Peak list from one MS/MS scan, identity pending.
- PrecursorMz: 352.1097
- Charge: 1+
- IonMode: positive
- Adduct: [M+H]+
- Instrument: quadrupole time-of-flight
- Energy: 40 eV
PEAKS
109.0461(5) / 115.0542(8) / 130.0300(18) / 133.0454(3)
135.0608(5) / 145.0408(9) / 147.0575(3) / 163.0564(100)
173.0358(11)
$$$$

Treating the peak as [M+H]+ leaves a neutral of 352.1097 - 1.0073 = 351.1024 Da.
Formula: C19H14FN3O3, +1.4 ppm, RDBE 14 (one of 95 candidates at 10 ppm).
Taking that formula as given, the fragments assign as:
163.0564 C10H8FO+, loss of C9H7N3O2
135.0608 C9H8F+, loss of C10H7N3O3
133.0454 C9H6F+, loss of C10H9N3O3
115.0542 C9H7+, loss of C10H8FN3O3
109.0461 C7H6F+, loss of C12H9N3O3; fluorobenzyl
Interpreted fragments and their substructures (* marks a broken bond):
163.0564 *Cc1oc2ccc(F)cc2c1C
Formula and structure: C19H14FN3O3; c1ccc2c(C(=O)NCc3oc4ccc(F)cc4c3C)n[nH]c(=O)c2c1
